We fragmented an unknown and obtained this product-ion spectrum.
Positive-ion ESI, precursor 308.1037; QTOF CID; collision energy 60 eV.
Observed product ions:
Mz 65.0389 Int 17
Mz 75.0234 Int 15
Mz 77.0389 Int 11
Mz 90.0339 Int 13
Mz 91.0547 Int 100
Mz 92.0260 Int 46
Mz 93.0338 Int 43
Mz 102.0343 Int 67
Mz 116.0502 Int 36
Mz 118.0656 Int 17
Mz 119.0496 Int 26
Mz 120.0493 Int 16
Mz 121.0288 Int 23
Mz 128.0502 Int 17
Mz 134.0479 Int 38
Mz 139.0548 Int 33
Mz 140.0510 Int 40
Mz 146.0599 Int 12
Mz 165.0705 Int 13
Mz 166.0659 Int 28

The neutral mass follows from [M+H]+ as 308.1037 - 1.0073 = 307.0964 Da.
45 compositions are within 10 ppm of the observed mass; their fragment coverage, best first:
C8H15FN7O3P +2.0 ppm, 100%
C14H17N3O3S -8.6 ppm, 100%
C17H13N3O3 +2.4 ppm, 97%
Candidate C17H13N3O3 preferred (+2.4 ppm, RDBE 13); candidates such as C14H17N3O3S achieve the same coverage only with more heteroatom kinds.
Fragment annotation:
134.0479 C7H6N2O+, loss of C10H8NO2
119.0496 C8H7O+, loss of C9H7N3O2
118.0656 C8H8N+, loss of C9H6N2O3
116.0502 C8H6N+, loss of C9H8N2O3
102.0343 C7H4N+, loss of C10H10N2O3
93.0338 C6H5O+, loss of C11H9N3O2
91.0547 C7H7+, loss of C10H7N3O3
Spectrum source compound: o1cnnc1-c1cccc(OCCOc2ccc(C#N)cc2)c1, C17H13N3O3.
